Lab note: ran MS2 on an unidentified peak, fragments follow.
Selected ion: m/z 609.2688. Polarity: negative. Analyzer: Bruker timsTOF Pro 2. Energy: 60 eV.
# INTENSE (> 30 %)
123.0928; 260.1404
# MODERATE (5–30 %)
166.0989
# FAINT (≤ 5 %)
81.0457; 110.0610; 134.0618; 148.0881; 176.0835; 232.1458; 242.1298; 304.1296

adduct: [2M-H]-
formula: C15H19N3O4
smiles: CC(C)(C)c1cc(C(=O)NCc2cc(C)c(C(=O)O)o2)[nH]n1
